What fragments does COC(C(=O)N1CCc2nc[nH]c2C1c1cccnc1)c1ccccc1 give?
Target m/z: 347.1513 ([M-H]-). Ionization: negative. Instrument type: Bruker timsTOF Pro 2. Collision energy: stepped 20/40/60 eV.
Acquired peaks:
large (above 30% of base peak): 164.072 [C9H10NO2-] 168.057 [C10H6N3-] 170.073 [C10H8N3-] 347.152 [C20H19N4O2-] | medium (5-30%): 143.062 [C9H7N2-] 199.099 [C11H11N4-] 225.079 [C12H9N4O-] | small (below 5%): 93.046 [C5H5N2-] 116.050 [C8H6N-] 141.046 [C9H5N2-] 155.049
